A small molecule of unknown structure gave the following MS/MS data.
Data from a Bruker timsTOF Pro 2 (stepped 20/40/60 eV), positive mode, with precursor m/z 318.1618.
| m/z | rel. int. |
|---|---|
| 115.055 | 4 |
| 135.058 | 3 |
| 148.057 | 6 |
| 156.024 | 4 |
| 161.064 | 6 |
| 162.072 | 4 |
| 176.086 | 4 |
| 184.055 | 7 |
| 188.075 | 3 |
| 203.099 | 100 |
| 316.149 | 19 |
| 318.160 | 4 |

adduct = [M+H]+
formula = C17H20FN3O2
smiles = Cc1cnn(-c2ccc(C(C)NC(=O)C3CCCO3)cc2F)c1
